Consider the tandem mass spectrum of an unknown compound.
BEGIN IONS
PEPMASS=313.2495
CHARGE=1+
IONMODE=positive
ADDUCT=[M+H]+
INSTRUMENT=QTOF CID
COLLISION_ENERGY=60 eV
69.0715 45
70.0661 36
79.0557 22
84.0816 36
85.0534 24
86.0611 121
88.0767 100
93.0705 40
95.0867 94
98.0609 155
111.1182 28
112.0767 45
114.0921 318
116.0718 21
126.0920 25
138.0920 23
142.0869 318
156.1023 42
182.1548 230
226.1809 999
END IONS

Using [M+H]+, the arithmetic 313.2495 - 1.0073 gives 312.2422 Da for M.
Against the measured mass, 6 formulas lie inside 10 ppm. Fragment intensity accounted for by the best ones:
C17H32N2O3 +3.0 ppm, 98%
C15H29FN6 -5.0 ppm, 19%
C10H29FN8O2 +7.9 ppm, 50%
C12H30F2N6O -8.6 ppm, 4%
C22H32O -9.9 ppm, 7%
The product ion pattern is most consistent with C17H32N2O3 (mass error +3.0 ppm, RDBE 3).
Formulas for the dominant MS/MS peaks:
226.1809 C13H24NO2+, loss of morpholine (C4H9NO)
182.1548 C11H20NO+, loss of C6H13NO2
142.0869 C7H12NO2+, loss of C10H21NO
114.0921 C6H12NO+, loss of C11H21NO2
98.0609 C5H8NO+, loss of C12H25NO2
Putative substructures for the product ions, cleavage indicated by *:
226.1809 *CCN(CCO)C(=O)C1CCCCC1(C)C
114.0921 *CCN1CCOCC1
98.0609 *CN1CCOCC1
The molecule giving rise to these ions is CC1(C)CCCCC1C(=O)N(CCO)CCN1CCOCC1 (C17H32N2O3).
